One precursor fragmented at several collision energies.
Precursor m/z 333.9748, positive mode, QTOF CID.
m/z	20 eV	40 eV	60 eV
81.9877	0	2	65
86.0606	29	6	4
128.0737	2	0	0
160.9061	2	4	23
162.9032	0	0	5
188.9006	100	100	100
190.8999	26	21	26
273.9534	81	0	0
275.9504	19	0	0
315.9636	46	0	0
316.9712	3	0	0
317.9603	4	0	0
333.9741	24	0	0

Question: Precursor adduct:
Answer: [M+H]+
Question: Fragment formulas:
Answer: 315.9636 C11H11BrNO3S+, 273.9534 C9H9BrNO2S+, 188.9006 C5H2BrOS+, 160.9061 C4H2BrS+, 86.0606 C4H8NO+, 81.9877 C4H2S+
Question: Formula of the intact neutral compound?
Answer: C11H12BrNO4S
Question: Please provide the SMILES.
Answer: O=C(O)CC1COCCN1C(=O)c1csc(Br)c1
